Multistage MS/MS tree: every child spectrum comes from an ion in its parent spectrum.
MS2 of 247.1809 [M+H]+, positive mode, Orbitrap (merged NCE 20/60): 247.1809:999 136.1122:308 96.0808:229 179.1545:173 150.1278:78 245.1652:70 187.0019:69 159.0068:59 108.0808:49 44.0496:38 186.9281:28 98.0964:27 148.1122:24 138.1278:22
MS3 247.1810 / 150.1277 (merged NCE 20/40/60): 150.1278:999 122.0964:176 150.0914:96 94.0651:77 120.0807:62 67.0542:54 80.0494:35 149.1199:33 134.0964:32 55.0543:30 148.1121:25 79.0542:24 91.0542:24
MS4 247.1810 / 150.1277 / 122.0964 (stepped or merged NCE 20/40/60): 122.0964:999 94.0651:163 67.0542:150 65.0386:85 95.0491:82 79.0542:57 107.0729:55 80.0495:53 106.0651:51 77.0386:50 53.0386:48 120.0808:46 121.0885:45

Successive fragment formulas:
C15H23N2O+, minus C5H7NO gives C10H16N+, minus C2H4 gives C8H12N+
1. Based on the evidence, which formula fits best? C15H22N2O
2. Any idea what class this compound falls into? Lupin alkaloids / Matrine alkaloids
3. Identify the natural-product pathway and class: Alkaloids; Lysine alkaloids
4. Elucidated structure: O=C1C=CCC2C3CCCN4CCCC(CN12)C34
5. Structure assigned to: Sophocarpine
